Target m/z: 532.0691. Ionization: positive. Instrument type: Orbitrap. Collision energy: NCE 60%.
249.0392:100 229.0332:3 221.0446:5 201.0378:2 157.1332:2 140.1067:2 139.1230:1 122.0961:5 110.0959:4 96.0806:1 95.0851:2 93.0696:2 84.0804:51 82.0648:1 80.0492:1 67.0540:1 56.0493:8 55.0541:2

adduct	[M+H]+
formula	C21H21F3IN3O2
diagnostic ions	84.0804 = tetrahydropyridinium (piperidine type)
smiles	O=C(c1ccc(F)c(F)c1Nc1ccc(I)cc1F)N1CC(O)(C2CCCCN2)C1
name	Cobimetinib
